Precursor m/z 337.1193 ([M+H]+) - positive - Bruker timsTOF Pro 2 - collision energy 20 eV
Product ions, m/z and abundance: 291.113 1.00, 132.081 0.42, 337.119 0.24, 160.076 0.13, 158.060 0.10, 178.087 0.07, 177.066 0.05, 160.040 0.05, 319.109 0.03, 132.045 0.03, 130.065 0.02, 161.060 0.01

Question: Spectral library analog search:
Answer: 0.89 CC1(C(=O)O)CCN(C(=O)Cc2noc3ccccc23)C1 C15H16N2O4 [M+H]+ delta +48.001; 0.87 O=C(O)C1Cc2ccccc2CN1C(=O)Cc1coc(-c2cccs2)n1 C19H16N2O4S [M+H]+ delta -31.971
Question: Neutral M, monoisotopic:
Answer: 336.1110
Question: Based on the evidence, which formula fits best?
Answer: C19H16N2O4
Question: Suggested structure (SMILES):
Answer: O=C(O)C1CN(C(=O)Cc2noc3ccccc23)Cc2ccccc21
